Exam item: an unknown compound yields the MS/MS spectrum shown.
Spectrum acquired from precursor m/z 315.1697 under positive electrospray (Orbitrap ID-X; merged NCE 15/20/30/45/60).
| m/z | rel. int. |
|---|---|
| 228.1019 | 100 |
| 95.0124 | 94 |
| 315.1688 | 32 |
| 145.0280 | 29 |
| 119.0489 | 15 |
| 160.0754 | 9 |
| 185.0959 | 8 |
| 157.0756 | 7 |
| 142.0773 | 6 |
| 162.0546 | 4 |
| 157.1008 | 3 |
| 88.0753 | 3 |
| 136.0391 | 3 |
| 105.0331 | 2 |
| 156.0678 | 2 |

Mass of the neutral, [M+H]+ basis: 315.1697 - 1.0073 = 314.1624 Da
For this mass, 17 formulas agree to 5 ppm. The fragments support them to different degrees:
C12H23N6O2P +1.3 ppm, 86%
C18H22N2O3 -2.0 ppm, 100%
C9H24FN6O3P -2.3 ppm, 45%
C11H19FN8O2 +2.9 ppm, 52%
C11H22N8OS -4.2 ppm, 47%
Preferred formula C18H22N2O3 -- -2.0 ppm, RDBE 9, strongest fragment support.
Peak-by-peak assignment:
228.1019 C14H14NO2+, loss of morpholine (C4H9NO)
185.0959 C13H13O+, loss of C5H10N2O2
160.0754 C10H10NO+, loss of C8H13NO2
157.0756 C10H9N2+, loss of C8H14O3
95.0124 C5H3O2+, loss of C13H20N2O
Structural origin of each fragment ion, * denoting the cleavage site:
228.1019 *C(CNC(=O)c1ccco1)c1ccc(C)cc1
160.0754 *C(=O)NCC(*)c1ccc(C)cc1
95.0124 *C(=O)c1ccco1
Taken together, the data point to Cc1ccc(C(CNC(=O)c2ccco2)N2CCOCC2)cc1 (C18H22N2O3).
